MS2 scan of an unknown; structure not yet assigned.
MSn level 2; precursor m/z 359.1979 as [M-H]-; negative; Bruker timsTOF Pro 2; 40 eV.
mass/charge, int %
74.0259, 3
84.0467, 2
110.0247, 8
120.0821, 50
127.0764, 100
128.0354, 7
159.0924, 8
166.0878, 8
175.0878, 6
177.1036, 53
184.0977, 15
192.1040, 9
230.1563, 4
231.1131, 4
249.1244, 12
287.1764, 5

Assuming [M-H]-, what neutral mass results? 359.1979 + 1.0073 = 360.2052 Da.
41 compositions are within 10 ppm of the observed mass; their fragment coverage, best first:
C20H28N2O4 +0.7 ppm, 100%
C14H29N6O3P +3.6 ppm, 100%
C16H24N8O2 +8.2 ppm, 100%
C16H24N8O2 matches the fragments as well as C20H28N2O4; still, the formula is C20H28N2O4 (+0.7 ppm, RDBE 8).
My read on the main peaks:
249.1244 C13H17N2O3-, loss of C7H10O
192.1040 C11H14NO2-, loss of C9H13NO2
184.0977 C9H14NO3-, loss of C11H13NO
177.1036 C10H13N2O-, loss of C10H14O3
159.0924 C10H11N2-, loss of C10H16O4
127.0764 C7H11O2-, loss of C13H16N2O2
120.0821 C8H10N-, loss of C12H17NO4
Fragment-to-structure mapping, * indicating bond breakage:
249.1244 *OC(C)C(=O)NCC(=O)Nc1c(C)cccc1C
184.0977 *NC(=O)C(*)OC(=O)C1CCCCC1
177.1036 *NCC(=O)Nc1c(C)cccc1C
127.0764 *OC(=O)C1CCCCC1
Taken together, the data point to 1-({[(2,6-dimethylphenyl)carbamoyl]methyl}carbamoyl)ethyl cyclohexanecarboxylate (C20H28N2O4; Cc1cccc(C)c1NC(=O)CNC(=O)C(C)OC(=O)C1CCCCC1).
